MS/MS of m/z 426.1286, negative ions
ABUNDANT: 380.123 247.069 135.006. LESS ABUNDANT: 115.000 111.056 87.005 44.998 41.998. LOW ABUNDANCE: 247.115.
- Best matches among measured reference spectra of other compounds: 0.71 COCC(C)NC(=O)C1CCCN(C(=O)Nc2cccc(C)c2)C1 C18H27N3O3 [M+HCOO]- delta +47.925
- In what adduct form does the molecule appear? [M+HCOO]-
- Formula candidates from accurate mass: C18H18F3N3O3 (+1.0 ppm), C16H20F5N3S (+1.5 ppm), C13H22ClF2N7S (-2.6 ppm), C14H20N7O4P (-2.7 ppm), C16H23N5O2S2 (+2.8 ppm); 54 CHNOPSFCl formulas within 5 ppm
- Which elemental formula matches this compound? C18H18F3N3O3
- Observed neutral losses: CH2O2 (formic acid from the adduct) to 380.123
- SMILES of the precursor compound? C1CN(C(=O)Nc2ccc(C)cc2)CCN1C(=O)c1ccoc1C(F)(F)F
- Which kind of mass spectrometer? Orbitrap ID-X
- Collision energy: NCE 15/20/60 merged
